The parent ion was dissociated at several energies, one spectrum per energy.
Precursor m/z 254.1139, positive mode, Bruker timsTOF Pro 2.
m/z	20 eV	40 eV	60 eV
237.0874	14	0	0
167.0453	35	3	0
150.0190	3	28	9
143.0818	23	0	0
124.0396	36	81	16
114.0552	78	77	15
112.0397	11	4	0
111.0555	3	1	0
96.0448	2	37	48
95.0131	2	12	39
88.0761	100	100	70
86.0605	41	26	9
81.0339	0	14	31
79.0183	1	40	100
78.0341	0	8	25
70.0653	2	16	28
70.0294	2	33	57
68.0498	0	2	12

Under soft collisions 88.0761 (C4H10NO+) leads; under hard collisions 79.0183 (C5H3O+) leads.
1. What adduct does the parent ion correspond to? [M+H]+
2. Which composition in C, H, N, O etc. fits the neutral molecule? C11H15N3O4
3. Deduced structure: NC(=O)c1ccc(CNC(=O)N2CCOCC2)o1
